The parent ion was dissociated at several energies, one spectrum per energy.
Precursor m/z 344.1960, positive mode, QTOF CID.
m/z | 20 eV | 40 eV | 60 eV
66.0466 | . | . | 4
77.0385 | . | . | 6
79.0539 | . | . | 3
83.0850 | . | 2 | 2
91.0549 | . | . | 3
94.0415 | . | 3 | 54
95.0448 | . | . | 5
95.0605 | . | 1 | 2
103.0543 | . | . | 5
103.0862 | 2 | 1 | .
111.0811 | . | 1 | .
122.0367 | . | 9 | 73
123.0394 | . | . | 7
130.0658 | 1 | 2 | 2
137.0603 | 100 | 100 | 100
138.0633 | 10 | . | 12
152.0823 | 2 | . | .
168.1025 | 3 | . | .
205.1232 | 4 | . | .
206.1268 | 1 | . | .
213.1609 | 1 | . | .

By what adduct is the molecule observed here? [M+H]+
Annotate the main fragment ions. 137.0603 C8H9O2+, 122.0367 C5H4N3O+, 94.0415 C4H4N3+
Best-fit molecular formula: C19H25N3O3
Deduced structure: COc1cc(CNC(=O)Cn2cc(C)cn2)ccc1OC1CCCC1
